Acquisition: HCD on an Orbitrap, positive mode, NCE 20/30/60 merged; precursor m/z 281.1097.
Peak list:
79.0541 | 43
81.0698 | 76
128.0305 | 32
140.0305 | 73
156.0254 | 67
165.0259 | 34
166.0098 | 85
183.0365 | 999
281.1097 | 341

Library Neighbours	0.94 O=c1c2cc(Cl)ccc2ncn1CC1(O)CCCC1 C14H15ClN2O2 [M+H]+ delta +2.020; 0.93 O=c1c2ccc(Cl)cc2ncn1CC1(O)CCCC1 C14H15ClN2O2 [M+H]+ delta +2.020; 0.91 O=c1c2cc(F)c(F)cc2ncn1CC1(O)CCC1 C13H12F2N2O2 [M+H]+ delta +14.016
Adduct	[M+H]+
Candidate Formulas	C14H14F2N2O2 (+0.3 ppm), C15H18FO2P (-1.5 ppm), C16H18ClFO (-2.1 ppm), C9H12N8O3 (-2.9 ppm); 18 CHNOPSFCl formulas within 5 ppm
Formula	C14H14F2N2O2
Precursor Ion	C14H15F2N2O2+
Rdbe	8
